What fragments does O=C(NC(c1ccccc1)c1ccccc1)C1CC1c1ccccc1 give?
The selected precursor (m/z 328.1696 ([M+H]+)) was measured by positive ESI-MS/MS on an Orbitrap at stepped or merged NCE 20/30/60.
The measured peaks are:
[152.0618,10]
[165.0698,11]
[166.0776,4]
[167.0854,100]
[328.1686,3]
